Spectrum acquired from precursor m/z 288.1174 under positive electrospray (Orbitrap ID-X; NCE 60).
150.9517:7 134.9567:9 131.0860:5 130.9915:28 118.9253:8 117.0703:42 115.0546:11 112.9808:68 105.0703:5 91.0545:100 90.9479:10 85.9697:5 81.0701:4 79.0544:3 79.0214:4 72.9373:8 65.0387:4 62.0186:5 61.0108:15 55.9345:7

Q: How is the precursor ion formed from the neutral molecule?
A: [M+H]+
Q: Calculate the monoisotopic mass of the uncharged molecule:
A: 287.1092
Q: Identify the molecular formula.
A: C15H17N3OS
Q: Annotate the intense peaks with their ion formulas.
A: 117.0703 C9H9+; 112.9808 C3HN2OS+; 91.0545 C7H7+
Q: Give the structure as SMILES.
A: O=C(c1cnsn1)N1CCCC1CCc1ccccc1
